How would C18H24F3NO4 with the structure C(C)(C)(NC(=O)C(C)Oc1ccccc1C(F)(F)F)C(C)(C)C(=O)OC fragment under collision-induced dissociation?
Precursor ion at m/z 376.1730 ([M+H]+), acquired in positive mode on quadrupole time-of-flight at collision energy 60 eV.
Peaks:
mz,intensity,formula
146.061,999,
143.031,487,
73.065,362,C4H9O+
91.054,238,C7H7+
120.045,228,
83.086,202,C6H11+
119.050,173,C8H7O+
149.040,96,
189.053,85,C9H8F3O+
166.067,66,
118.066,56,C8H8N+
95.030,53,
